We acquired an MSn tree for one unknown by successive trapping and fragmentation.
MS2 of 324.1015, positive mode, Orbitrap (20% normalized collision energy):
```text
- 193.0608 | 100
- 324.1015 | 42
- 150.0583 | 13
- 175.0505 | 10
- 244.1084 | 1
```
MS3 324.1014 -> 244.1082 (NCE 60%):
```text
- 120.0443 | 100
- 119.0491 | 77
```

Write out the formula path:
C14H18N3O4S+ -(CH4O2S)-> C13H14N3O2+
Adduct	[M+H]+
Formula	C14H17N3O4S
Smiles	Cc1ccc(-c2cc(C(=O)N3CCC(S(C)(=O)=O)C3)n[nH]2)o1
